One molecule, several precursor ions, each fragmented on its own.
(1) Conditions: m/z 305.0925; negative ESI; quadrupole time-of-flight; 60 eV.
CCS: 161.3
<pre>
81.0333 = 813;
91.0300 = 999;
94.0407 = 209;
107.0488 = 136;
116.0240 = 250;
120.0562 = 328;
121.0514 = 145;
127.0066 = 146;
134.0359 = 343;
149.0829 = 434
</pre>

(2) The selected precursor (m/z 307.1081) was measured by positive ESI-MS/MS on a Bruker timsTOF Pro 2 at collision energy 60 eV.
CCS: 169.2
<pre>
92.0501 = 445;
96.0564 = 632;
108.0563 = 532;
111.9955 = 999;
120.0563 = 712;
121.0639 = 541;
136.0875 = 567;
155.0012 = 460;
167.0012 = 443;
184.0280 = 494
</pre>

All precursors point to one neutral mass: 306.0998 from 305.0925 as [M-H]-; 306.1008 from 307.1081 as [M+H]+.
1. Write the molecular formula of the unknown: C13H15ClN6O
2. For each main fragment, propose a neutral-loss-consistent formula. from the [M+H]+ precursor, 136.0875 C7H10N3+; 120.0563 C6H6N3+; 111.9955 C5H3ClN+; 108.0563 C5H6N3+; 96.0564 C4H6N3+
3. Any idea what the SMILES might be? NC(=O)c1cnc(N2CCCC(c3nnc[nH]3)C2)c(Cl)c1
